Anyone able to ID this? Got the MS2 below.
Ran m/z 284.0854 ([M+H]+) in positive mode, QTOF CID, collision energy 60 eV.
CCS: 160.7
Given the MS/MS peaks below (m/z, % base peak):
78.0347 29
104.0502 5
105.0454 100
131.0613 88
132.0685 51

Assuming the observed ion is [M+H]+, M is 284.0854 - 1.0073 = 283.0781 Da.
Elemental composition C15H13N3OS (+0.7 ppm, RDBE 11), picked from 34 formulas within 10 ppm.
Observed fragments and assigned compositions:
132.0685 C8H8N2+, loss of C7H6NOS
131.0613 C8H7N2+, loss of C7H7NOS
104.0502 C7H6N+, loss of C8H8N2OS
Candidate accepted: NC(=O)c1ccc(SCc2cn3ccccc3n2)cc1, C15H13N3OS.
